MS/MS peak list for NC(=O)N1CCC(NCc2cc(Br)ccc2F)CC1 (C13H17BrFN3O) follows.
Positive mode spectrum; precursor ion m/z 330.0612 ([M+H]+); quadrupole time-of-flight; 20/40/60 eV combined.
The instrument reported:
84.081|84 [C5H10N+]  107.030|46 [C7H4F+]  108.038|128 [C7H5F+]  110.061|23 [C6H8NO+]  127.087|58 [C6H11N2O+]  186.956|1000 [C7H5BrF+]  268.013|32 [C12H12BrFN+]  270.029|86 [C12H14BrFN+]  285.004|27 [C11H11BrFN2O+]  313.035|1000 [C13H15BrFN2O+]  330.061|202 [C13H18BrFN3O+]
Ion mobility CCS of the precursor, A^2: 165.7
